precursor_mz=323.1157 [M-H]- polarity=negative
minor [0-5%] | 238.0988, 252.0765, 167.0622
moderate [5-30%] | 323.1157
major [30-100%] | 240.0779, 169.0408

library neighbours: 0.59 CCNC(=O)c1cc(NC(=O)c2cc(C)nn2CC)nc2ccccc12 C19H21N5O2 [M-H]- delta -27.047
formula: C17H16N4O3
precursor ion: C17H15N4O3-
smiles: CCNC(=O)c1cc(NC(=O)c2cc(C)no2)nc2ccccc12
name: N-ethyl-2-(3-methyl-1,2-oxazole-5-amido)quinoline-4-carboxamide
instrument: Bruker timsTOF Pro 2
collision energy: 20 eV
ccs: 184.2
